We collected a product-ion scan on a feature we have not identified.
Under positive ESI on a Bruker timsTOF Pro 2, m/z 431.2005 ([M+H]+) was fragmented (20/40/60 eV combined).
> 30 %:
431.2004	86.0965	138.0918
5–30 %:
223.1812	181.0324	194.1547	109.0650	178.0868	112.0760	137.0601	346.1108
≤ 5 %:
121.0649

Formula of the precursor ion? C23H31N2O4S+. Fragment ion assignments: 223.1812 C13H23N2O+, 194.1547 C12H20NO+, 181.0324 C9H9O2S+, 178.0868 C10H12NO2+, 138.0918 C8H12NO+, 112.0760 C6H10NO+, 109.0650 C7H9O+, 86.0965 C5H12N+. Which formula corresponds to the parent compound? C23H30N2O4S. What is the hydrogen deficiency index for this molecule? 10. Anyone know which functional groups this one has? amide; thioether; benzene ring; piperidine. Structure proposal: O=C(CSc1ccc2c(c1)OCCO2)N1CCC2(CC1)CC2C(=O)N1CCCCC1.
